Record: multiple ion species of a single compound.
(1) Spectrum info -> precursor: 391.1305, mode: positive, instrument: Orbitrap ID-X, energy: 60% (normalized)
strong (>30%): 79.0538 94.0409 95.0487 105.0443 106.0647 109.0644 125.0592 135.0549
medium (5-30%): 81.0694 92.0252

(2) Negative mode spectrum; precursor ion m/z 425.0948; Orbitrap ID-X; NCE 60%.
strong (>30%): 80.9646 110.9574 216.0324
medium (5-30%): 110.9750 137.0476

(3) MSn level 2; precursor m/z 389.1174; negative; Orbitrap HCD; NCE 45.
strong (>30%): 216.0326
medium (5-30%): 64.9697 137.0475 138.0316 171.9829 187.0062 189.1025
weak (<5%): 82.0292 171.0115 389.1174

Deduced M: 390.1232 from 391.1305 as [M+H]+, 390.1254 from 425.0948 as [M+Cl]-, 390.1247 from 389.1174 as [M-H]-.
Formula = C19H22N2O5S
Fragments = from the [M-H]- precursor, 216.0326 C8H10NO4S-; 189.1025 C11H13N2O-; 187.0062 C7H7O4S-; 82.0292 C4H4NO-; 64.9697 HO2S-
Smiles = COc1ccc(OC)c(S(=O)(=O)NCC2CC(=O)N(c3ccccc3)C2)c1
